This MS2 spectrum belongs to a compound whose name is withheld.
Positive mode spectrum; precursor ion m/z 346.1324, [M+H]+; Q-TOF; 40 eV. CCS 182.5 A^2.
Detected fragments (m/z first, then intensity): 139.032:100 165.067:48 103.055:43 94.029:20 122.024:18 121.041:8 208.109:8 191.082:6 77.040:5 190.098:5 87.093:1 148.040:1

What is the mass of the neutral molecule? 345.1244. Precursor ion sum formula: C18H21ClN3O2+. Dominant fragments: 208.109 C10H14N3O2+; 191.082 C10H11N2O2+; 165.067 C8H9N2O2+; 139.032 C8H8Cl+; 122.024 C6H4NO2+; 103.055 C8H7+; 94.029 C5H4NO+; 77.040 C6H5+. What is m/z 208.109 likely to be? C10H14N3O2+. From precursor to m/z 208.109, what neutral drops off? C8H7Cl. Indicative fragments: 77.040 = phenyl. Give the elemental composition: C18H20ClN3O2. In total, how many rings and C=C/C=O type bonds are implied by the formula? 10. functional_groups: amide, tertiary amine, benzene ring, pyridine, piperazine, aryl chloride. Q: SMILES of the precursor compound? CC(c1ccc(Cl)cc1)N1CCN(C(=O)c2cccc(=O)[nH]2)CC1.
